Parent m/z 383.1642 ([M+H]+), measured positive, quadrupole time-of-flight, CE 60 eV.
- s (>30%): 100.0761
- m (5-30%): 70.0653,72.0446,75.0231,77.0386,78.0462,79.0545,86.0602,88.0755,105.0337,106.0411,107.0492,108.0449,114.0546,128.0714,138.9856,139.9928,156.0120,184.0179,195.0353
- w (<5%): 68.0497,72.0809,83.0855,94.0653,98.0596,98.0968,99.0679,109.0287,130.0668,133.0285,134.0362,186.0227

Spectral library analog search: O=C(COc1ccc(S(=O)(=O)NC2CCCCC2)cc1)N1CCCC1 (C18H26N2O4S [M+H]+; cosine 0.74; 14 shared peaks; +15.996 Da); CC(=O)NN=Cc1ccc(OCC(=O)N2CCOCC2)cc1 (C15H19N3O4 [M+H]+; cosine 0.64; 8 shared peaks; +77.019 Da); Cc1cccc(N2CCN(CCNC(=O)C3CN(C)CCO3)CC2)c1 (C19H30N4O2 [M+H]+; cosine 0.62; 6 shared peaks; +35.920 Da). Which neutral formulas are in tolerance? C18H26N2O5S (+1.8 ppm), C17H28ClFO6 (+2.8 ppm), C24H19FN4 (-6.4 ppm), C18H27ClN4OS (-6.5 ppm); 103 CHNOPSFCl formulas within 10 ppm. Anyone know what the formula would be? C18H26N2O5S. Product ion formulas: 100.0761 C5H10NO+; 86.0602 C4H8NO+; 75.0231 C6H3+. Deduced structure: O=C(COc1ccc(S(=O)(=O)NC2CCCCC2)cc1)N1CCOCC1. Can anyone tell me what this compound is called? N-cyclohexyl-4-[2-(morpholin-4-yl)-2-oxoethoxy]benzene-1-sulfonamide.
